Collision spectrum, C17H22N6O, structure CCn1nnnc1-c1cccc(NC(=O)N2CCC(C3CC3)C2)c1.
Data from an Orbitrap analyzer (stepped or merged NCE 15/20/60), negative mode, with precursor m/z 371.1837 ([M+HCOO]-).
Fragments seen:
325.178 = 1000 <C17H21N6O->; 158.035 = 495; 44.998 = 83; 131.048 = 69; 143.024 = 64; 267.124 = 53; 254.129 = 44; 41.998 = 43 <CNO->
